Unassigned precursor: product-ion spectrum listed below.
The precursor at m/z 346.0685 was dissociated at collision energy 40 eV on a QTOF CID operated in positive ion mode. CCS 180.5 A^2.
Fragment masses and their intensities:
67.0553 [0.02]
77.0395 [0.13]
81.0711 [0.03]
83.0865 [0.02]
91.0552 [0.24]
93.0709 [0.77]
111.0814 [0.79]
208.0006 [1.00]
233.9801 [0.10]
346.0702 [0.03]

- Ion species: [M+H]+
- Give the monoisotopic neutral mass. 345.0606
- Parent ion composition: C16H16N3O2S2+
- Annotate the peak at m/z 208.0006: C8H6N3S2+
- Which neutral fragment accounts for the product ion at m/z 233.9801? C7H12O
- Which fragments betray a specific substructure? 77.0395 = phenyl
- Elemental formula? C16H15N3O2S2
- SMILES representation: O=C(Nc1nc2ccc3scnc3c2s1)C1OCC2CCCC21
